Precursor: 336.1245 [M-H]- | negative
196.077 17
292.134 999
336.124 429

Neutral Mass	337.1314
Candidate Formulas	C13H19N7O2S (-0.9 ppm), C20H19NO4 (+1.1 ppm), C14H20N5O3P (+4.2 ppm); 25 CHNOPSFCl formulas within 5 ppm
Formula	C20H19NO4
Precursor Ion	C20H18NO4-
Fragments	292.134 C19H18NO2-
Smiles	O=C(O)c1ccccc1-c1ccccc1C(=O)NC1CC2CCC1O2
Instrument	Orbitrap ID-X
Collision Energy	20% (normalized)
